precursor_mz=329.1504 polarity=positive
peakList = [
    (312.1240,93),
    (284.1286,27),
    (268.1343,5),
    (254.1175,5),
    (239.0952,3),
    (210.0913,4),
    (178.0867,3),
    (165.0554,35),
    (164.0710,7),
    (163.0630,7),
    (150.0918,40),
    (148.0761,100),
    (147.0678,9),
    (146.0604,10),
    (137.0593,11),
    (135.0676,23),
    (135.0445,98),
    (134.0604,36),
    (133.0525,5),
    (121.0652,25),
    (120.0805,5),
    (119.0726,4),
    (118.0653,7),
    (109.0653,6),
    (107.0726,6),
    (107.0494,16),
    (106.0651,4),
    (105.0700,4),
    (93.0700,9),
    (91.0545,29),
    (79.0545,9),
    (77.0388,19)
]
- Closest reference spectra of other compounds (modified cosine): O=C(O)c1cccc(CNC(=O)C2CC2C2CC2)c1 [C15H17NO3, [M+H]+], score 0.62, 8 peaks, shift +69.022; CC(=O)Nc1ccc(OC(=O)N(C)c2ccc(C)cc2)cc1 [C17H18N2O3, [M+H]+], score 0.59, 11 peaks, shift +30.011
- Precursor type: [M+H]+
- What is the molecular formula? C18H20N2O4
- Which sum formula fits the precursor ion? C18H21N2O4+
- Annotate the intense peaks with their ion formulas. 312.1240 C18H18NO4+, 284.1286 C17H18NO3+, 165.0554 C9H9O3+, 150.0918 C9H12NO+, 148.0761 C9H10NO+, 135.0445 C8H7O2+, 134.0604 C8H8NO+, 91.0545 C7H7+
- Key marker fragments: 77.0388 = phenyl
- Can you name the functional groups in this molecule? amide; methoxy; benzene ring
- Assigned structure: c1c(C)ccc(C(N)=O)c1OCC(=O)Nc1cc(C)ccc1OC
- MS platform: Bruker timsTOF Pro 2
- Which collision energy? stepped 20/40/60 eV
- Collision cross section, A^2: 182.2
